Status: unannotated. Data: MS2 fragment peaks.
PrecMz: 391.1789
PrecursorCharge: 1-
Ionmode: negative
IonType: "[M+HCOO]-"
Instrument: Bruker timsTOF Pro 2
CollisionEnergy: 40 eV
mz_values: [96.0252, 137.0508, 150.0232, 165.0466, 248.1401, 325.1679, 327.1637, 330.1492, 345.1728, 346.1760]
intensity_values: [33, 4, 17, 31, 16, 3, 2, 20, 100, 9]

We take [M+HCOO]-, so the intact neutral weighs 391.1789 - 44.9982 = 346.1807 Da.
Of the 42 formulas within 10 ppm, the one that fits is C18H23FN4O2 (+0.6 ppm, RDBE 9).
Taking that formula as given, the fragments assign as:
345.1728 C18H22FN4O2-, loss of formic acid from the adduct (CH2O2)
248.1401 C13H18N3O2-, loss of C6H6FNO2
165.0466 C8H6FN2O-, loss of C11H18N2O3
150.0232 C7H3FN2O-, loss of C12H21N2O3
137.0508 C7H6FN2-, loss of C12H18N2O4
96.0252 C5H3FN-, loss of C14H21N3O4
In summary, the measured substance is C1CC(c2nn(CC)cc2C(=O)NC(C)c2cncc(F)c2)CCO1, of composition C18H23FN4O2.
